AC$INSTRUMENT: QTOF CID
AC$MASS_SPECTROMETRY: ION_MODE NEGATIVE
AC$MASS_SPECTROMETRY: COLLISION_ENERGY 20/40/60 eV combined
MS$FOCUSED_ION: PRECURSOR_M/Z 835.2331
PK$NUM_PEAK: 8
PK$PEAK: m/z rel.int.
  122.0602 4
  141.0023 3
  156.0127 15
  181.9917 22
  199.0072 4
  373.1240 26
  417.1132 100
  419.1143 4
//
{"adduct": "[2M-H]-", "formula": "C20H22N2O6S", "fragments": "199.0072 C8H7O4S-, 181.9917 C7H4NO3S-, 156.0127 C6H6NO2S-", "smiles": "COC(=O)c1ccccc1S(=O)(=O)N1CCC(C(=O)Nc2cccc(O)c2)CC1", "name": "methyl 2-({4-[(3-hydroxyphenyl)carbamoyl]piperidin-1-yl}sulfonyl)benzoate"}
